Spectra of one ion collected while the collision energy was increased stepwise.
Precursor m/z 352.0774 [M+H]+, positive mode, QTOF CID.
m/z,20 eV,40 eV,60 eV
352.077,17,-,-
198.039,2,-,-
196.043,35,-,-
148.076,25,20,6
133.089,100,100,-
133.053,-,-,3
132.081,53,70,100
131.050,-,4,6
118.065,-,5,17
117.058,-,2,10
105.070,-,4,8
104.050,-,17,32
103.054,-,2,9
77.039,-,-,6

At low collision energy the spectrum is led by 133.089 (C9H11N+); at high energy, 132.081 (C9H10N+) takes over.
1. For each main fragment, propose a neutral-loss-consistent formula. 196.043 C9H10NO2S+, 133.089 C9H11N+, 132.081 C9H10N+, 118.065 C8H8N+, 104.050 C7H6N+
2. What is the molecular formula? C17H18ClNO3S
3. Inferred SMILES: COc1cc(C)c(Cl)cc1S(=O)(=O)N1CCCc2ccccc21
